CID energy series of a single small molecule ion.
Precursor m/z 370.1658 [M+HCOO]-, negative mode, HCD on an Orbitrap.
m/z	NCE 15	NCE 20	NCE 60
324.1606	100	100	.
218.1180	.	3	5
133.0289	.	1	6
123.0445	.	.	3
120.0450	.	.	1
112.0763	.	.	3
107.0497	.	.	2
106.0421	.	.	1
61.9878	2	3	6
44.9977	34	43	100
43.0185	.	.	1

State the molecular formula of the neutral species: C20H23NO3
What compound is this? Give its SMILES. O=C(Cc1ccc(O)cc1)N1CCCC1CC(O)c1ccccc1
